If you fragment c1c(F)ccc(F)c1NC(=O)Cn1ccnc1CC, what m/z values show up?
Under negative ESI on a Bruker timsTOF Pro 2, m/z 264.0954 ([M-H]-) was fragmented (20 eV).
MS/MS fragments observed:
# mass  int [%]  ion
128.0318  8  C6H4F2N-
135.0564  11  C7H7N2O-
136.0203  8  C7H3FNO-
150.0362  7  C8H5FNO-
154.0110  6  C7H2F2NO-
215.0500  8  C11H6FN3O-
244.0893  100  C13H11FN3O-
264.0957  72  C13H12F2N3O-
CCS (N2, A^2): 158.7
